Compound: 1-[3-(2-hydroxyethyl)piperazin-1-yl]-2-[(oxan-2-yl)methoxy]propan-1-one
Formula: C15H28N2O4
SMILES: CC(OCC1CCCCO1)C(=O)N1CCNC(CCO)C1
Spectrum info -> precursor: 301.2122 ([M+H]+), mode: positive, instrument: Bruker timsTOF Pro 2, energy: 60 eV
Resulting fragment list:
strong at m/z 81.070 [C6H9+],79.054 [C6H7+].
medium at m/z 97.077 [C5H9N2+],82.065 [C5H8N+],83.059 [C4H7N2+],84.068 [C4H8N2+],114.091 [C6H12NO+],70.066 [C4H8N+],71.048 [C4H7O+],85.077 [C4H9N2+],84.080 [C5H10N+],112.101 [C6H12N2+].
CCS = 166.9
